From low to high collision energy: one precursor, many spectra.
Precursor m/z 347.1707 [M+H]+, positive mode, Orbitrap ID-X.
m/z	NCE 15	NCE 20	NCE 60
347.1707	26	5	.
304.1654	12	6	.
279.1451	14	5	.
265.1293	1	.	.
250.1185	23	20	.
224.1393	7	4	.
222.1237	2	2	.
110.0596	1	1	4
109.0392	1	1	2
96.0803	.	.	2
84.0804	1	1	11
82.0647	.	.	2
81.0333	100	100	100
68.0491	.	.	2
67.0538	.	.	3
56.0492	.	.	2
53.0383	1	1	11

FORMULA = C17H22N4O4
SMILES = O=C(NCc1ccco1)N1CCCC(OCc2nc(C3CC3)no2)C1
NAME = 3-[(3-CYCLOPROPYL-1,2,4-OXADIAZOL-5-YL)METHOXY]-N-[(FURAN-2-YL)METHYL]PIPERIDINE-1-CARBOXAMIDE
